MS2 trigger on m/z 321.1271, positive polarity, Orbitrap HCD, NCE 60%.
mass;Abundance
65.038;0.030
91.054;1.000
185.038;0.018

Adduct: [M+H]+. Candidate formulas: C16H20N2O3S (+1.1 ppm), C14H22F2N2S2 (+1.8 ppm), C19H16F4 (+3.2 ppm); 29 CHNOPSFCl formulas within 5 ppm. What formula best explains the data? C16H20N2O3S. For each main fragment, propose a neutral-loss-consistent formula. 91.054 C7H7+. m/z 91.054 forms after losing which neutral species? C9H14N2O3S. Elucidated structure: CCOC(=O)c1sc(NCCOCc2ccccc2)nc1C.
